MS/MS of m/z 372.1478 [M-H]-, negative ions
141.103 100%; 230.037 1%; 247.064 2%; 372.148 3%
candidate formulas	C20H24ClN3O2 (-1.7 ppm), C12H21FN9O2P (+2.9 ppm), C18H23ClF3N3 (+4.9 ppm); 38 CHNOPSFCl formulas within 5 ppm
formula	C20H24ClN3O2
fragments	141.103 C7H13N2O-
smiles	CNC(=O)C1CCCN(C(=O)NC(C)c2ccc(Cl)c3ccccc23)C1
instrument	Orbitrap ID-X
collision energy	20% (normalized)
